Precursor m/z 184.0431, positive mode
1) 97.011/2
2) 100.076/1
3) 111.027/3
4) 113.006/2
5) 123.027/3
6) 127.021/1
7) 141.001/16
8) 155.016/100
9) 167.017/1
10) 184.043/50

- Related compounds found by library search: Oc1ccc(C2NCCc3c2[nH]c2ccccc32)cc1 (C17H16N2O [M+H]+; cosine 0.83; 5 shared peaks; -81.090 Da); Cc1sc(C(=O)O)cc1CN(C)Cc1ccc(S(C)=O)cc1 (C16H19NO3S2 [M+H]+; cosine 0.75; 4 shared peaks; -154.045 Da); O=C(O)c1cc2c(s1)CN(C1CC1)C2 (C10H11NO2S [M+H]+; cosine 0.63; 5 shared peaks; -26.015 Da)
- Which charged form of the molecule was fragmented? [M+H]+
- Identify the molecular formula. C8H9NO2S
- Which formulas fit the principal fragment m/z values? 155.016 C7H7O2S+, 141.001 C6H5O2S+, 123.027 C7H7S+
- Class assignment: Organoheterocyclic compounds / Thienopyridines
- Substructure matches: carboxylic acid, secondary amine, thiophene
- SMILES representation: O=C(O)c1cc2c(s1)CCNC2
- Instrument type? Orbitrap ID-X
- Collision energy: NCE 30%
